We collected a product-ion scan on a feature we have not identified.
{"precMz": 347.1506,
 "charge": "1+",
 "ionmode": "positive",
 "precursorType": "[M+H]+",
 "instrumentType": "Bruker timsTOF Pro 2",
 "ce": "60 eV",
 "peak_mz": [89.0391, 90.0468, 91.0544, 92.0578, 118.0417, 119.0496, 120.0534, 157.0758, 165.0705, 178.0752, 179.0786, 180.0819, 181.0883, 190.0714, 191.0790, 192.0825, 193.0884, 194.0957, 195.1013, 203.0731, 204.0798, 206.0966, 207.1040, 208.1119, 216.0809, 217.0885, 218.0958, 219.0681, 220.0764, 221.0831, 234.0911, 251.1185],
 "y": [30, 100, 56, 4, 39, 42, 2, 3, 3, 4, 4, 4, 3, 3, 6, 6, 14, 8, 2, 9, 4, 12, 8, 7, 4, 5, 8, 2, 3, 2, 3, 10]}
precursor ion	C20H19N4O2+
fragments	119.0496 C8H7O+; 91.0544 C7H7+; 90.0468 C7H6+
formula	C20H18N4O2
smiles	O=C(Nc1ccc2c(c1)C(=O)NCC2)c1ccc(Cn2ccnc2)cc1
